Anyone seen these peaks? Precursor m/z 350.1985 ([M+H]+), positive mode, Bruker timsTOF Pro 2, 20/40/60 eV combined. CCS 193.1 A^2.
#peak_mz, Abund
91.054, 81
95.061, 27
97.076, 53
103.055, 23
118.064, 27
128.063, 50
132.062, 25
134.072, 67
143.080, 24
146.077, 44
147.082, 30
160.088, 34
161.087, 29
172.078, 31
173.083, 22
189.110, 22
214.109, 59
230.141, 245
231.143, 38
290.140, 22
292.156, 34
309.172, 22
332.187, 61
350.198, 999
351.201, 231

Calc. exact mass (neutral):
349.1903
Parent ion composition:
C20H24N5O+
Annotate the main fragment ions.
332.187 C20H22N5+; 230.141 C12H16N5+; 214.109 C11H12N5+; 134.072 C7H8N3+; 91.054 C7H7+
Interpret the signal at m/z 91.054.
C7H7+
Provide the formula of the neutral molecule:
C20H23N5O
In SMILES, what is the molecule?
Cc1cc(C)n(-c2ccc(N3CC(C)OC(c4ccccc4)C3)nn2)n1
